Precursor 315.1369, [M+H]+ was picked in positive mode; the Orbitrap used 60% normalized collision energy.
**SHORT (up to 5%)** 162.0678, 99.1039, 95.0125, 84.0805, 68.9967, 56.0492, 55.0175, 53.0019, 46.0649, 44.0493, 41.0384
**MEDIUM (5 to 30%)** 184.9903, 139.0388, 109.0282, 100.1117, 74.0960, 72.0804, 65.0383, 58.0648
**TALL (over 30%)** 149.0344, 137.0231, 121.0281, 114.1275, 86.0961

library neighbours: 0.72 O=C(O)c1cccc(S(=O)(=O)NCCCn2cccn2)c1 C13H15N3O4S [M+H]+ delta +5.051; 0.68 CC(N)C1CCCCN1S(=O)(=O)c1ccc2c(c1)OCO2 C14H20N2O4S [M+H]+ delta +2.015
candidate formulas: C14H22N2O4S (-1.3 ppm), C16H23ClO4 (+3.6 ppm), C14H25ClF2OS (+4.3 ppm); 24 CHNOPSFCl formulas within 5 ppm
formula: C14H22N2O4S
fragments: 184.9903 C7H5O4S+, 121.0281 C7H5O2+, 114.1275 C7H16N+, 109.0282 C6H5O2+, 86.0961 C5H12N+, 74.0960 C4H12N+, 65.0383 C5H5+, 58.0648 C3H8N+
groups: tertiary amine; sulfonamide; benzene ring
smiles: C(C)N(CC)C(C)CNS(=O)(=O)c1ccc2c(c1)OCO2
